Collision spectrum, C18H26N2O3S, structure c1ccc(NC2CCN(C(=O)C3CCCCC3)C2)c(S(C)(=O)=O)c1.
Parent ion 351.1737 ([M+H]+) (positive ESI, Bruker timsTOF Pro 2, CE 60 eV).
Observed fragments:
tall (over 30%): 83.086,70.066
medium (5 to 30%): 117.058,118.065,154.005,134.085,130.065,133.076,133.090,93.058,153.012
CCS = 177.1
